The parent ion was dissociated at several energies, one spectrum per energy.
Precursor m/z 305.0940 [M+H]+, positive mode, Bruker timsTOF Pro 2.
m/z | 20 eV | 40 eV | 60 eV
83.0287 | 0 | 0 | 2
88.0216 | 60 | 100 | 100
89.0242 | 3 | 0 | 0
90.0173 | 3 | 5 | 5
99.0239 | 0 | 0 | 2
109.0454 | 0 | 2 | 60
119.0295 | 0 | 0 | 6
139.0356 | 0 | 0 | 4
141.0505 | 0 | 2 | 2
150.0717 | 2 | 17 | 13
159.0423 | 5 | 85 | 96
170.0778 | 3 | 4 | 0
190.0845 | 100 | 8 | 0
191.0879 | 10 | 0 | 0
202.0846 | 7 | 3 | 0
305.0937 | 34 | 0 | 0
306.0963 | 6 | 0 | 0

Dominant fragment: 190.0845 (C9H11F3N+) at low energy, 88.0216 (C3H6NS+) at high energy.
FRAGMENTS	190.0845 C9H11F3N+; 159.0423 C8H6F3+; 150.0717 C9H9FN+; 88.0216 C3H6NS+
FORMULA	C13H15F3N2OS
SMILES	C(F)(F)(F)c1ccccc1CN(C)C(=O)C1CSCN1
NAME	(4S)-N-methyl-N-{[2-(trifluoromethyl)phenyl]methyl}-1,3-thiazolidine-4-carboxamide
